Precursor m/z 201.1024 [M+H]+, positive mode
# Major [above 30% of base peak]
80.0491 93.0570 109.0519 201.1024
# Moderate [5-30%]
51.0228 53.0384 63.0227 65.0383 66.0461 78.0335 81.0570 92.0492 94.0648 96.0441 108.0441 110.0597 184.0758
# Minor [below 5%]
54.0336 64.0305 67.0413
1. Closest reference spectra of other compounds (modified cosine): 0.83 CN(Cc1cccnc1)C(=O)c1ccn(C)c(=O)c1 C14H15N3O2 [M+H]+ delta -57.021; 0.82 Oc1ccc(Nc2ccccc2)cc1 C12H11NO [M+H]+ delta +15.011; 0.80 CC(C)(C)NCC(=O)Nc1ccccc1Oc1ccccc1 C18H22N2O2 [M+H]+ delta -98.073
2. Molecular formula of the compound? C12H12N2O
3. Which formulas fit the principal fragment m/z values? 110.0597 C6H8NO+, 109.0519 C6H7NO+, 93.0570 C6H7N+, 80.0491 C5H6N+, 66.0461 C5H6+
4. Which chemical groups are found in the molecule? phenol; aniline nitrogen; benzene ring; pyridine
5. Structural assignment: Oc1ccccc1NCc1ccccn1
6. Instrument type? Orbitrap ID-X, MSn scans merged into one pseudo-MS2
7. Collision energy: merged NCE 20/30/40/60
